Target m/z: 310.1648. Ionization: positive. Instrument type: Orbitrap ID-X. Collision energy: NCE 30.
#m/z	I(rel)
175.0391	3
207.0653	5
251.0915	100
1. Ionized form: [M]+
2. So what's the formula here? C16H24NO5+
3. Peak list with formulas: 251.0915 C13H15O5+, 207.0653 C11H11O4+
4. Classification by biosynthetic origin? Shikimates and Phenylpropanoids / Phenylpropanoids (C6-C3)
5. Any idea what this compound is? sinapine iodide
6. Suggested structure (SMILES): COc1cc(C=CC(=O)OCC[N+](C)(C)C)cc(OC)c1O
7. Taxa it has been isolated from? Arabidopsis thaliana, Brassica napus, Isatis quadrialata, among others
